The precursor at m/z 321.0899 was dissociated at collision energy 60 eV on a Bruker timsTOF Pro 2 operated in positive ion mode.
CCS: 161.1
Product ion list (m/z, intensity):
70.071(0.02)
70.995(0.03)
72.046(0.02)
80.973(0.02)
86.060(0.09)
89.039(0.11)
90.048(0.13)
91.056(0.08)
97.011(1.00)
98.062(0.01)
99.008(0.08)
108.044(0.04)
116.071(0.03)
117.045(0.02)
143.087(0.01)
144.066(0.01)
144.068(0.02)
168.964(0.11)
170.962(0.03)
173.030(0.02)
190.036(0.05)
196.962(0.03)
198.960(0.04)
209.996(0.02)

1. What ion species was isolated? [M+H]+
2. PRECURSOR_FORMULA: C15H17N2O4S+
3. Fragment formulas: 99.008 C4H3O3+, 97.011 C5H5S+, 86.060 C4H8NO+
4. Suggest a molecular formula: C15H16N2O4S
5. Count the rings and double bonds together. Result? 9
6. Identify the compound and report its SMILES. C1C(C(=O)O)OCCN1C(=O)c1cccn1Cc1cccs1
7. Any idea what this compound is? 4-{1-[(thiophen-2-yl)methyl]-1H-pyrrole-2-carbonyl}morpholine-2-carboxylic acid
